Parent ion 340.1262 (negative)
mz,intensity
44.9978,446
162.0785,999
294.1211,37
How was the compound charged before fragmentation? [M+HCOO]-
Give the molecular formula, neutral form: C12H17N5O4
Annotated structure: CCNc1ncnc2c1ncn2C1OC(CO)C(O)C1O
Molecule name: n6-ethyladenosine
Instrument: Orbitrap ID-X
Energy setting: NCE 20
